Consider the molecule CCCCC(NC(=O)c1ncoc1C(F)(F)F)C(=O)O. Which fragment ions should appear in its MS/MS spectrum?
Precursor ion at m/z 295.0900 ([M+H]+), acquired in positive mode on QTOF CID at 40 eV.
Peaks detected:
86.0044, 19
113.9975, 15
163.9895, 16
163.9960, 100
